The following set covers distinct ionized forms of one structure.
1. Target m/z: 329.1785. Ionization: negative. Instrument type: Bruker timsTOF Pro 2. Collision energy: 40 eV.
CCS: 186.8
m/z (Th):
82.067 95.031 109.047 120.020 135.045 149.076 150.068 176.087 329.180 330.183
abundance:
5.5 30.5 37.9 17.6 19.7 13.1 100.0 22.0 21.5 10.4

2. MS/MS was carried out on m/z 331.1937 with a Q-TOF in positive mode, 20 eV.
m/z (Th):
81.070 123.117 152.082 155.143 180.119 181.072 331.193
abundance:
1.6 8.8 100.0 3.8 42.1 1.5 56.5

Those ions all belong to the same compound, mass 330.1858 from 329.1785 as [M-H]-; 330.1864 from 331.1937 as [M+H]+.
What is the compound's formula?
C18H23FN4O
Annotate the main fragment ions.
from the [M+H]+ precursor, 180.119 C11H15FN+, 152.082 C7H10N3O+
Molecular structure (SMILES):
CCc1cc(NC(=O)N2CCC(Cc3ccc(F)cc3)C2)n(C)n1
Chemical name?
N-(3-ethyl-1-methyl-1H-pyrazol-5-yl)-3-[(4-fluorophenyl)methyl]pyrrolidine-1-carboxamide
